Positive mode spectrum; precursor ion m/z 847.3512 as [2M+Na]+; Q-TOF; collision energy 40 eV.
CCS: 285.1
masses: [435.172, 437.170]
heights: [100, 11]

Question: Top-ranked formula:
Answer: C23H28N2O3S
